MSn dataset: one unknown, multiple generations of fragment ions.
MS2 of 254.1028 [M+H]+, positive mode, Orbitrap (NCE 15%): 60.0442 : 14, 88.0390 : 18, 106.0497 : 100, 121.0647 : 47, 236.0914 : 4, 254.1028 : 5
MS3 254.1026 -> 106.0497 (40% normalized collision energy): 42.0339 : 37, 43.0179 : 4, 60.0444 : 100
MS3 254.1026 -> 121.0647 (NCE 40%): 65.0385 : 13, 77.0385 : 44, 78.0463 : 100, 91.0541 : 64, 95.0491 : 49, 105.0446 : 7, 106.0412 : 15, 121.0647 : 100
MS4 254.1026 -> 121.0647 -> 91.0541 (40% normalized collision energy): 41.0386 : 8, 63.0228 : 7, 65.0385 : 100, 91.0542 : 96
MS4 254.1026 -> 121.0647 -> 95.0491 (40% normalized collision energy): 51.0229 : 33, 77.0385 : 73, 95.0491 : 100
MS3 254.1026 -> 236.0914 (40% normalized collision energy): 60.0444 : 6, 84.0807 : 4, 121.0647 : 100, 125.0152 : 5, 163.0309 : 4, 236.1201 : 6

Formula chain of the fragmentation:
C12H16NO5+ -(C9H8O2)-> C3H8NO3+
C12H16NO5+ -(C4H7NO4)-> C8H9O+ -(CH2O)-> C7H7+
C12H16NO5+ -(C4H7NO4)-> C8H9O+ -(C2H2)-> C6H7O+
C12H16NO5+ -(H2O)-> C12H14NO4+
Candidate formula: C12H15NO5
Elucidated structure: COc1ccc(CC(=O)NC(CO)C(=O)O)cc1
